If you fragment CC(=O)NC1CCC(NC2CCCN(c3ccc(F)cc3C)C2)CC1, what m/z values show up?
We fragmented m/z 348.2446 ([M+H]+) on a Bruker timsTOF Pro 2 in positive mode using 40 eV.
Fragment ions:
strong (>30%): 192.119
medium (5-30%): 136.057 164.088 177.096
weak (<5%): 190.104
Ion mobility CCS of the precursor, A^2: 192.0
